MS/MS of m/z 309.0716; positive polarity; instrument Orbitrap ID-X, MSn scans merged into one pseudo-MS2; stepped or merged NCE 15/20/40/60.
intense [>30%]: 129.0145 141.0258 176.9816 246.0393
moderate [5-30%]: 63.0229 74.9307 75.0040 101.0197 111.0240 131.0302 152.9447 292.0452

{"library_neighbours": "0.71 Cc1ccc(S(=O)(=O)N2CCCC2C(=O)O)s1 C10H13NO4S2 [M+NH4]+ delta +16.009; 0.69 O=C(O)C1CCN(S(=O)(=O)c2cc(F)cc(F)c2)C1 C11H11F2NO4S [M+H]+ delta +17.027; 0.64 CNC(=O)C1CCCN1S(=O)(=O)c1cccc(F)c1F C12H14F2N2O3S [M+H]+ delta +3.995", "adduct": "[M+NH4]+", "formula": "C11H11F2NO4S", "fragments": "292.0452 C11H12F2NO4S+; 246.0393 C10H10F2NO2S+; 176.9816 C6H3F2O2S+; 63.0229 C5H3+", "groups": "carboxylic acid, sulfonamide, benzene ring, pyrrolidine, aryl fluoride", "smiles": "C(=O)(O)C1CCCN1S(=O)(=O)c1c(F)cccc1F", "name": "(2R)-1-(2,6-difluorobenzenesulfonyl)pyrrolidine-2-carboxylic acid"}
